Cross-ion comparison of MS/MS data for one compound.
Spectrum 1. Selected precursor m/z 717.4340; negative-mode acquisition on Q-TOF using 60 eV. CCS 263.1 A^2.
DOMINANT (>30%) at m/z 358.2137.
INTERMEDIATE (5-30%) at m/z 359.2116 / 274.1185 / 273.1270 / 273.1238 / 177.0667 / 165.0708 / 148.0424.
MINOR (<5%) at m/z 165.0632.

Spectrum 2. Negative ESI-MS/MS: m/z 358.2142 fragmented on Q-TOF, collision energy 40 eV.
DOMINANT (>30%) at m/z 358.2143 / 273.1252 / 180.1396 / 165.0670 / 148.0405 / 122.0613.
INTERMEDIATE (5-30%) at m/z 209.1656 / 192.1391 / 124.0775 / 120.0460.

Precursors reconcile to 359.2206 from 717.4340 as [2M-H]-, 359.2215 from 358.2142 as [M-H]-.
Which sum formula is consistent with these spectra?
C20H29N3O3
Fragment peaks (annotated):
from the [M-H]- precursor, 273.1252 C15H17N2O3-; 180.1396 C11H18NO-; 165.0670 C8H9N2O2-; 148.0405 C8H6NO2-; 122.0613 C7H8NO-
Connectivity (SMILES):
C1CN(C(=O)CCc2ccc(=O)[nH]c2)CCC1CC(=O)NC1CCCC1
